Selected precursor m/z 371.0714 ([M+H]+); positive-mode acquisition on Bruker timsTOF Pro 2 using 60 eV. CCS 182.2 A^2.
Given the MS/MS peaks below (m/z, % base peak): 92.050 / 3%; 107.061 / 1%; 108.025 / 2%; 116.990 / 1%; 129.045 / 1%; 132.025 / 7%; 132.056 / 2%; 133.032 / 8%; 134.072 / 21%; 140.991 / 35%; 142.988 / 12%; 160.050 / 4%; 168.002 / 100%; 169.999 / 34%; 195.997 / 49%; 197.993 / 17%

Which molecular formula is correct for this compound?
C18H12ClFN4O2
Groups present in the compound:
amide; benzene ring; imidazole; aryl fluoride; aryl chloride
Structure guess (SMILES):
Cc1onc(-c2c(F)cccc2Cl)c1C(=O)Nc1nc2ccccc2[nH]1
